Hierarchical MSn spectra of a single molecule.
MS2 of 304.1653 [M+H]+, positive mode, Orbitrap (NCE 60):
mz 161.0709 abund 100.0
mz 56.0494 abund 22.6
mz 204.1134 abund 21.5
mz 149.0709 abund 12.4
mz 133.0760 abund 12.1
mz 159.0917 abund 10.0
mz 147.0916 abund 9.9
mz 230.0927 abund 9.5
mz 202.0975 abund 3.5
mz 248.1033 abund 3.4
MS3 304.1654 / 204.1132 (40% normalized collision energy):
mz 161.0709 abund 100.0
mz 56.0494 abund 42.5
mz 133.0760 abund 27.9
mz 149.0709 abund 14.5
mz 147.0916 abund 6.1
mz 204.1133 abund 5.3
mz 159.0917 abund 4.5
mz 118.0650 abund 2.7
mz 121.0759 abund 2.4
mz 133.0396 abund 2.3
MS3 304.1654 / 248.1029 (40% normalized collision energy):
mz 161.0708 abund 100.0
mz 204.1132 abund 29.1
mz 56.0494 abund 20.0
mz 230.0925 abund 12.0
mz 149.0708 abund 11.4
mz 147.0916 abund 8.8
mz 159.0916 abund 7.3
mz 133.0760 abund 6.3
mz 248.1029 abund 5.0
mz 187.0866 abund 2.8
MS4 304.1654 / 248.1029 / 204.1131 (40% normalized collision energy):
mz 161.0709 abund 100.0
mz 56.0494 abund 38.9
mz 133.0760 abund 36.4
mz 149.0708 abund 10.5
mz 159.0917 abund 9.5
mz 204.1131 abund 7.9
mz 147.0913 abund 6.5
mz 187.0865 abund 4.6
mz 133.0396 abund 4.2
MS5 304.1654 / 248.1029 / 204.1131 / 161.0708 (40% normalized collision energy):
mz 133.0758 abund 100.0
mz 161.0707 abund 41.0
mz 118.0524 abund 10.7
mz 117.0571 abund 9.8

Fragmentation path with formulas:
C16H22N3O3+, minus C5H8O2 gives C11H14N3O+
C16H22N3O3+, minus C4H8 gives C12H14N3O3+, minus CO2 gives C11H14N3O+, minus C2H5N gives C9H9N2O+
What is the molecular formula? C16H21N3O3
Structure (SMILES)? CC(C)(C)OC(=O)N1CCC2(CC1)C(=O)Nc1ncccc12
